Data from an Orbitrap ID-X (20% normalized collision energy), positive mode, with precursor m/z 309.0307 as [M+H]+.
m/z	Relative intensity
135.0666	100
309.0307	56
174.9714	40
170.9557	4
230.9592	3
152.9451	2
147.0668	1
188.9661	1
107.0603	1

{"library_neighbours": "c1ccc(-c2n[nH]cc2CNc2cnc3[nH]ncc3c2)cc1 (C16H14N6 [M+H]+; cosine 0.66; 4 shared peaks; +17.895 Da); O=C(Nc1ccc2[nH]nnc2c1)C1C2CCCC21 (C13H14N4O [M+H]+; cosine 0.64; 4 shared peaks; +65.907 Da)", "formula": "C13H10Cl2N4O", "precursor_ion": "C13H11Cl2N4O+", "fragments": "174.9714 C7H5Cl2O+, 135.0666 C6H7N4+", "smiles": "Oc1c(Cl)cc(Cl)cc1CNc1ccc2n[nH]nc2c1"}
